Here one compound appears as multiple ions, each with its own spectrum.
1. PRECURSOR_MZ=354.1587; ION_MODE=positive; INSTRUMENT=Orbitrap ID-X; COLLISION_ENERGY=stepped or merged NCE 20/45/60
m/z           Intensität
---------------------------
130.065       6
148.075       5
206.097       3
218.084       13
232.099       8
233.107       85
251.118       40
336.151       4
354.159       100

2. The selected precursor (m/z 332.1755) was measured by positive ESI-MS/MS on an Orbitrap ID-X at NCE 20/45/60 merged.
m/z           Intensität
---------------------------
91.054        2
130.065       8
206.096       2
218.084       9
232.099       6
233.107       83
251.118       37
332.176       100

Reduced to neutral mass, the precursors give 331.1695 from 354.1587 as [M+Na]+; 331.1682 from 332.1755 as [M+H]+.
1. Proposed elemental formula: C21H21N3O
2. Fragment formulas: from the [M+Na]+ precursor, 233.107 C16H13N2+, 232.099 C16H12N2+, 218.084 C15H10N2+
3. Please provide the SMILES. Cc1ccc2nc(C(=O)N3CCCC3)cc(Nc3ccccc3)c2c1
